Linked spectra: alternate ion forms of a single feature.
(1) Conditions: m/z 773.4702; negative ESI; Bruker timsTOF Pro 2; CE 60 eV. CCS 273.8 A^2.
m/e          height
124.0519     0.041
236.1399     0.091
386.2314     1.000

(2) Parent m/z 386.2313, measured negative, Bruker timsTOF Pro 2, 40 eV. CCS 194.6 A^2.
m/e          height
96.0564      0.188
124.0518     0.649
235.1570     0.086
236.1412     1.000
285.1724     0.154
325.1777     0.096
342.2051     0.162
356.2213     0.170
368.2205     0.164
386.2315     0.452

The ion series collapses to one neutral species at 387.2387 from 773.4702 as [2M-H]-, 387.2386 from 386.2313 as [M-H]-.
1. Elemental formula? C19H29N7O2
2. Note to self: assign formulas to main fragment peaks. from the [2M-H]- precursor, 386.2314 C19H28N7O2-, 236.1399 C12H18N3O2-, 124.0519 C5H6N3O-
3. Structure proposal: Cc1n[nH]c(C2CN(c3cc(NC4CCCOC4C(C)C)ncn3)CCO2)n1
